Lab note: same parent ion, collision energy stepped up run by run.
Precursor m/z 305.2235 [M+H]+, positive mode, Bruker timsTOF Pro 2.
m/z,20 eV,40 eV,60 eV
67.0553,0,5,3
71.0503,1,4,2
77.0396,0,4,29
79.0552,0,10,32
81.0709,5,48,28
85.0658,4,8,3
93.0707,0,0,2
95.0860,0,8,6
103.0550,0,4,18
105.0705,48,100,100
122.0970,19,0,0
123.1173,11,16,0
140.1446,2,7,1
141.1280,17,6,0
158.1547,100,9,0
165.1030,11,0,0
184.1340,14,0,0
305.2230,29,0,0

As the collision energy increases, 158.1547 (C9H20NO+) gives way to 105.0705 (C8H9+) as the dominant ion.
Fragments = 184.1340 C10H18NO2+, 165.1030 C9H13N2O+, 158.1547 C9H20NO+, 141.1280 C9H17O+, 123.1173 C9H15+, 122.0970 C8H12N+, 105.0705 C8H9+, 103.0550 C8H7+
Formula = C18H28N2O2
Smiles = Cc1ccccc1CNC(=O)NCC1CCCOC1C(C)C
